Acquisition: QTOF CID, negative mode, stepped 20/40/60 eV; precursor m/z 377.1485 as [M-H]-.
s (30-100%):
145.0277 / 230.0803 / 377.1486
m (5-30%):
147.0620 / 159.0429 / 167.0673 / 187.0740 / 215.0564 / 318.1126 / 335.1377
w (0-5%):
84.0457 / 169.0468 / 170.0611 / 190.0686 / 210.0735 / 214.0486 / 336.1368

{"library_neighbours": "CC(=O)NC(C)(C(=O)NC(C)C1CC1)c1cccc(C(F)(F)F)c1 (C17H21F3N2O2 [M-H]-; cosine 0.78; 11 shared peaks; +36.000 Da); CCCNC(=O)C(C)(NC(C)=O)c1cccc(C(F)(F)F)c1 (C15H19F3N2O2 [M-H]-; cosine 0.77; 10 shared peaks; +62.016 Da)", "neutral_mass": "378.1555", "formula": "C20H21F3N2O2", "fragments": "335.1377 C18H18F3N2O-; 318.1126 C18H15F3NO-; 230.0803 C11H11F3NO-; 215.0564 C10H8F3NO-; 210.0735 C11H10F2NO-; 159.0429 C8H6F3-; 145.0277 C7H4F3-; 84.0457 C4H6NO-", "neutral_losses": "C2H2O (ketene) to 335.1377", "groups": "amide; benzene ring; trifluoromethyl", "name": "3-acetamido-3-phenyl-N-{1-[3-(trifluoromethyl)phenyl]ethyl}propanamide", "smiles": "CC(=O)NC(CC(=O)NC(C)c1cccc(C(F)(F)F)c1)c1ccccc1"}
